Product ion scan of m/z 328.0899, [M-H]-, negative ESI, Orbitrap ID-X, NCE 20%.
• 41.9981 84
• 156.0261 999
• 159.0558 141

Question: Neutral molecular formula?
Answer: C17H13F2N3O2
Question: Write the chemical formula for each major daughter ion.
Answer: 159.0558 C9H7N2O-; 156.0261 C7H4F2NO-; 41.9981 CNO-
Question: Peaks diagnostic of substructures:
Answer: 41.9981 = cyanate
Question: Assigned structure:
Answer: O=C(NCCc1nnc(-c2ccccc2)o1)c1ccc(F)c(F)c1
